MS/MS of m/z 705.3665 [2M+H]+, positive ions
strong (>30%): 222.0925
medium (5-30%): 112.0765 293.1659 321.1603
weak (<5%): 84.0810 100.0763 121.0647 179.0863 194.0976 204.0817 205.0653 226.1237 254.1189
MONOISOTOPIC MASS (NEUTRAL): 352.1787. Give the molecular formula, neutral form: C21H24N2O3. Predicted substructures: amide; lactam; methoxy; benzene ring. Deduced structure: COC(C(=O)Nc1cccc(CN2CCCCC2=O)c1)c1ccccc1. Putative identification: 2-methoxy-N-{3-[(2-oxopiperidin-1-yl)methyl]phenyl}-2-phenylacetamide. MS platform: Bruker timsTOF Pro 2. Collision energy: 60 eV. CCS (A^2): 248.8.
